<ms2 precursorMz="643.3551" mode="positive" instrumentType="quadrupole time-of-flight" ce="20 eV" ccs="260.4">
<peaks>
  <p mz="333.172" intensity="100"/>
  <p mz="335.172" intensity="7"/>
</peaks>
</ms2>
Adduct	[2M+Na]+
Neutral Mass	310.1827
Formula	C15H26N4OS
Fragments	333.172 C15H26N4NaOS+
